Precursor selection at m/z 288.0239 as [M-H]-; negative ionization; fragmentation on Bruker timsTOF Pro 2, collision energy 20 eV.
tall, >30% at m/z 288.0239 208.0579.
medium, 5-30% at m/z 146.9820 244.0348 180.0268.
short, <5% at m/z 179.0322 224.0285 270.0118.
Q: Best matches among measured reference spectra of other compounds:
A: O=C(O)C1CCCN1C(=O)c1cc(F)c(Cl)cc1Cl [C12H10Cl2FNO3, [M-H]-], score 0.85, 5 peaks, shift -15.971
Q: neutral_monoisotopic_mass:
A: 289.0317
Q: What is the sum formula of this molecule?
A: C12H10ClF2NO3
Q: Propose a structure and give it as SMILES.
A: O=C(O)C1CCCN1C(=O)c1cc(F)c(F)cc1Cl
